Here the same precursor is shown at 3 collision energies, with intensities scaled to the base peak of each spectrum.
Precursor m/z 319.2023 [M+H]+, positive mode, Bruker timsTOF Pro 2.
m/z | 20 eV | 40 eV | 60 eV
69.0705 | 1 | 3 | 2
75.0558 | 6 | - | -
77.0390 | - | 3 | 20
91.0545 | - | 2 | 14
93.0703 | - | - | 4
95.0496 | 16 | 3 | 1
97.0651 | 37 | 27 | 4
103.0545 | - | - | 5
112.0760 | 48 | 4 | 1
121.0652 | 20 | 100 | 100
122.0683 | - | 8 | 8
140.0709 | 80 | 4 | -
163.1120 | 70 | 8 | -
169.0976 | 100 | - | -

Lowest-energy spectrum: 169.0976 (C8H13N2O2+) on top. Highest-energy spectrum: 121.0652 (C8H9O+) on top.
formula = C18H26N2O3
smiles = CCCOc1ccc(CNC(=O)N2CCC23CCOC3)c(C)c1
